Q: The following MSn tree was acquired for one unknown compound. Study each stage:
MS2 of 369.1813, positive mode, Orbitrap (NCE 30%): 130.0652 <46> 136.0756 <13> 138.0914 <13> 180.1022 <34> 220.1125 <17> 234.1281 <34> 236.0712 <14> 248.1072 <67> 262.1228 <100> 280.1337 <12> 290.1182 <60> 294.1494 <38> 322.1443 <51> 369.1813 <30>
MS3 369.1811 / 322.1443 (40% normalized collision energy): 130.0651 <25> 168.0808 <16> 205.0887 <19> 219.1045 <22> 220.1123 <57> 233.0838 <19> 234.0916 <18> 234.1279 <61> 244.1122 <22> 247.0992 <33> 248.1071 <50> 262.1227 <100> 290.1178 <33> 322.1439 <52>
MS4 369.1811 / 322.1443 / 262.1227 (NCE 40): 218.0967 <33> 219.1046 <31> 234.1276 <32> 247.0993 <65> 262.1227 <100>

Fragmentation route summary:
C21H25N2O4+, minus CH5NO gives C20H20NO3+, minus C2H4O2 gives C18H16NO+
Adduct: [M+H]+
Formula: C21H24N2O4
Class: Alkaloids and derivatives > Vobasan alkaloids
Smiles: CC=C1C[N+](C)([O-])C2Cc3c([nH]c4ccccc34)C(=O)CC1C2C(=O)OC
